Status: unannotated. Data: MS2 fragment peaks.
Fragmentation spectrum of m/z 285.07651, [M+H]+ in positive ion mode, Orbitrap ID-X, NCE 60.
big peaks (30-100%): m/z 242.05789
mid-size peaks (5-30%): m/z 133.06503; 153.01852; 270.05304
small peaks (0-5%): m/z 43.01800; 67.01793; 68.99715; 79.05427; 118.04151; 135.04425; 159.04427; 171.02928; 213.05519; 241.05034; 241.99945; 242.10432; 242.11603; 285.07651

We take [M+H]+, so the intact neutral weighs 285.07651 - 1.0073 = 284.0692 Da.
5 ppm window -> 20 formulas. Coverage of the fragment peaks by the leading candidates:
C13H13FO6 -1.3 ppm, 18%
C8H14ClFN4O4 +1.7 ppm, 88%
C7H14FN4O5P +2.3 ppm, 89%
C16H12O5 +2.7 ppm, 99%
C14H14F2O2S +3.4 ppm, 99%
Candidate C16H12O5 preferred (+2.7 ppm, RDBE 11); candidates such as C14H14F2O2S achieve the same coverage only with more heteroatom kinds.
Given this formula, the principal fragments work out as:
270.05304 C15H10O5+, loss of a methyl radical (CH3)
242.05789 C14H10O4+, loss of C2H3O
153.01852 C7H5O4+, loss of C9H8O; flavonoid A-ring RDA ion (1,3A+)
Candidate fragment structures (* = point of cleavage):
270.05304 *Oc1ccc(-c2cc(=O)c3c(O)cc(O)cc3o2)cc1
Answer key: acacetin (C16H12O5); SMILES Oc1cc(O)c2c(=O)cc(-c3ccc(OC)cc3)oc2c1
Source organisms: Ginkgo biloba, Carthamus tinctorius, Volkameria inermis, Salvia yosgadensis, among others
